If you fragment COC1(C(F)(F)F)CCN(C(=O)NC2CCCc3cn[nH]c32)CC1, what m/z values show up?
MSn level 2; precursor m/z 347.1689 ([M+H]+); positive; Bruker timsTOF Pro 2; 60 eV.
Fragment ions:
• 121.077  100 C7H9N2+
• 94.066  34
• 132.062  30 C6H8F2N+
• 152.069  16 C6H9F3N+
• 77.039  11
• 103.036  11 C5H5F2+
• 81.045  7
• 104.050  6
• 80.050  6
• 81.058  5
• 106.053  4
• 83.030  4
• 112.056  3
• 77.021  3 C3H3F2+
• 93.058  3
• 105.048  2
CCS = 178.7
